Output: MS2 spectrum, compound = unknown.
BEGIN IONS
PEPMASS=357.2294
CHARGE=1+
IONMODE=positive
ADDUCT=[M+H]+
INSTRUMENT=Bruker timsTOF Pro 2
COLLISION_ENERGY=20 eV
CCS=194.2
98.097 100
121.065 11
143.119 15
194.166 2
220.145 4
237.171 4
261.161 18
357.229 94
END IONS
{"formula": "C20H28N4O2", "smiles": "Cc1n[nH]c(C)c1C1CCCCCN1C(=O)NC1CCCc2occc21"}
